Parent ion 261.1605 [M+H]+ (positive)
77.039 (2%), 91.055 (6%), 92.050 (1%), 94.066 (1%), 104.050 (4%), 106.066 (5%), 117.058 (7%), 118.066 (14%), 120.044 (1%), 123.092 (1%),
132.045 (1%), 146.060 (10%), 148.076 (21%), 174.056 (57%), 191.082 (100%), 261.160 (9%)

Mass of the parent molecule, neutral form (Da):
260.1525
Give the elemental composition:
C15H20N2O2
Unsaturation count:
7
Detected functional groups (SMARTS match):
amide; lactam; benzene ring
Canonical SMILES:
c12cc(C(=O)NC(C)(C)CC)ccc1NC(=O)CC2
Instrument:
Bruker timsTOF Pro 2
Which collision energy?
20/40/60 eV combined
